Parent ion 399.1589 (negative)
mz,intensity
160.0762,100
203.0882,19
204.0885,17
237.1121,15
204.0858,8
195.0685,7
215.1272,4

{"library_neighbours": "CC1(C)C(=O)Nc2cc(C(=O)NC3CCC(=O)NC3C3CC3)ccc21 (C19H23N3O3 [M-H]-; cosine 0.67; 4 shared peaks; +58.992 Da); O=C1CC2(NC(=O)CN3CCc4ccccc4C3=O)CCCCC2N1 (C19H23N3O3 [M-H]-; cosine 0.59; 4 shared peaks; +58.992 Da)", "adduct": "[M-H]-", "neutral_mass": "400.1666", "formula": "C21H25ClN4O2", "smiles": "CC(=O)Nc1cccc(C(C)NC(=O)N2CCN(c3cccc(Cl)c3)CC2)c1", "instrument": "Bruker timsTOF Pro 2", "collision_energy": "40 eV", "ccs": "197.8"}
